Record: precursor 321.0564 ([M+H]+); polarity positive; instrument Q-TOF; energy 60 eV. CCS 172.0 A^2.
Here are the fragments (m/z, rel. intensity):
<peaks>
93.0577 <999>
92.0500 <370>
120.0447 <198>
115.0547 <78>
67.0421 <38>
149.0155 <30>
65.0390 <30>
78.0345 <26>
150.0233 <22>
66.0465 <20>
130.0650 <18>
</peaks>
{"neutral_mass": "320.0483", "precursor_ion": "C16H15Cl2N2O+", "fragments": "120.0447 C7H6NO+; 93.0577 C6H7N+; 92.0500 C6H6N+", "formula": "C16H14Cl2N2O", "rdbe": "10", "groups": "amide, benzene ring, pyridine, aryl chloride", "smiles": "O=C(Cc1cccnc1)NC1(c2ccc(Cl)c(Cl)c2)CC1", "name": "N-[1-(3,4-dichlorophenyl)cyclopropyl]-2-(pyridin-3-yl)acetamide"}
